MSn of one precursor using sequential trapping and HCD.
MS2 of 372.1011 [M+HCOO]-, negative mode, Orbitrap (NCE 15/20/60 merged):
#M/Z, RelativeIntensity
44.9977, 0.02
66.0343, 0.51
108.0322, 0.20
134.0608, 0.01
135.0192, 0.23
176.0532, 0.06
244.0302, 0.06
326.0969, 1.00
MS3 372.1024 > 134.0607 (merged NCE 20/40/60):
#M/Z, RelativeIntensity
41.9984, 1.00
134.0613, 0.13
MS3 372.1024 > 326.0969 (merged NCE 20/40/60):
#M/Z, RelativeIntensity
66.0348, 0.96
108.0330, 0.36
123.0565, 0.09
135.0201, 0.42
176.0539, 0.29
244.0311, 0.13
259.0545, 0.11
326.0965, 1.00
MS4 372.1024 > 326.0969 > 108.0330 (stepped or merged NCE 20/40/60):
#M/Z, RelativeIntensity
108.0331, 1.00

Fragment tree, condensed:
C18H18N3O4S- -(CH2O2)-> C17H16N3O2S- -(C12H12NOS)-> C5H4N2O-
Anyone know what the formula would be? C17H17N3O2S. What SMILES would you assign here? c1cc(NC(=O)CC(c2ccsc2)n2cccc2)cnc1OC.
